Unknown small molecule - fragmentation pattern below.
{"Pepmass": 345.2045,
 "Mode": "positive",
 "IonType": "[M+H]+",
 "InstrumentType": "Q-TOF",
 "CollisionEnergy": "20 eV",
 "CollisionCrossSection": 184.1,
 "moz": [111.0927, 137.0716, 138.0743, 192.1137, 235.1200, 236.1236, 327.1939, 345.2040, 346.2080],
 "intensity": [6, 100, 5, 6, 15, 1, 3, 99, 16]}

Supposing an [M+H]+ ion, M works out to 345.2045 - 1.0073 = 344.1972 Da.
formula_candidates=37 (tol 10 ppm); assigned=C17H24N6O2; error=+3.3 ppm; rdbe=9
How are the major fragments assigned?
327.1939 C17H23N6O+, loss of water (H2O)
235.1200 C11H15N4O2+, loss of C6H10N2
192.1137 C10H14N3O+, loss of C7H11N3O
137.0716 C7H9N2O+, loss of C10H16N4O
111.0927 C6H11N2+, loss of C11H14N4O2
Rough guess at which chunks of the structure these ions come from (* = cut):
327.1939 *C(CCC(*)c1nc(C2CC2)n[nH]1)CNC(=O)c1c(C)nn(C)c1C
235.1200 *C(=O)NCC1CCC(c2nc(C3CC3)n[nH]2)O1
192.1137 *CC1CCC(c2nc(C3CC3)n[nH]2)O1
137.0716 *C(=O)c1c(C)nn(C)c1C
Compound: Cc1nn(C)c(C)c1C(=O)NCC1CCC(c2nc(C3CC3)n[nH]2)O1; Formula: C17H24N6O2
